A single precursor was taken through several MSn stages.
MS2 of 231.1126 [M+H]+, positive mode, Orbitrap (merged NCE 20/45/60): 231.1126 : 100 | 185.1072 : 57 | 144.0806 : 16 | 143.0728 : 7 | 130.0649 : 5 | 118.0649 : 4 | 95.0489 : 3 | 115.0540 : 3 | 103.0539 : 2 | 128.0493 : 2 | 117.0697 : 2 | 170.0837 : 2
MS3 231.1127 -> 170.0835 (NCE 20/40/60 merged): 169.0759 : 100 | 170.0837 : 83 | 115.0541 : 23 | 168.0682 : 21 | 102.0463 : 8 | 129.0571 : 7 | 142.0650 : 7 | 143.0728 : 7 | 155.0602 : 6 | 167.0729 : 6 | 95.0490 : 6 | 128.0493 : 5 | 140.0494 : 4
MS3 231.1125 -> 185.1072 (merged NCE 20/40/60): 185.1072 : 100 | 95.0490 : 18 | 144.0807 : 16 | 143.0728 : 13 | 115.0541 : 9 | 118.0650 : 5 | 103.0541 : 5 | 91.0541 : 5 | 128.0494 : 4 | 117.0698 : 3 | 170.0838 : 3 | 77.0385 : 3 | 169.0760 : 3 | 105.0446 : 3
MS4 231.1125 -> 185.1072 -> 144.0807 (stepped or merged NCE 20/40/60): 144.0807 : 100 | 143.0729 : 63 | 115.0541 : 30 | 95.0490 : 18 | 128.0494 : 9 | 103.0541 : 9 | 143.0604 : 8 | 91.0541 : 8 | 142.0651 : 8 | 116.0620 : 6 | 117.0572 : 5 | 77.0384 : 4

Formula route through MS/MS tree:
C13H15N2O2+ -(C2H5O2)-> C11H10N2+
C13H15N2O2+ -(CH2O2)-> C12H13N2+ -(C2H3N)-> C10H10N+
Formula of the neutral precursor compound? C13H14N2O2. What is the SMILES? Cc1nn(-c2ccccc2)c(C)c1CC(=O)O.
